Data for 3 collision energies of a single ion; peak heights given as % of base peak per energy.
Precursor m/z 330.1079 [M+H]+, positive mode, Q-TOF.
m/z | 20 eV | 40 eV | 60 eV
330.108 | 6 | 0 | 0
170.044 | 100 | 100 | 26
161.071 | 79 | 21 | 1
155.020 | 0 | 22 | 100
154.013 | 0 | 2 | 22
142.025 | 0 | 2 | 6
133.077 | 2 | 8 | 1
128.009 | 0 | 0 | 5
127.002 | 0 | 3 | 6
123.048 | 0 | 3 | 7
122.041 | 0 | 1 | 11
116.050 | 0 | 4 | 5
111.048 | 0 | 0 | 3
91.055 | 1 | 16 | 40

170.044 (C8H9FNS+) rules the low-energy spectrum, and 155.020 (C7H6FNS+) rules the high-energy one.
MS2 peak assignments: 170.044 C8H9FNS+, 161.071 C9H9N2O+, 155.020 C7H6FNS+, 154.013 C7H5FNS+, 122.041 C7H5FN+
Give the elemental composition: C17H16FN3OS
Give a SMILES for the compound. n1nc(Cc2ccccc2)oc1CNc1ccc(SC)c(F)c1
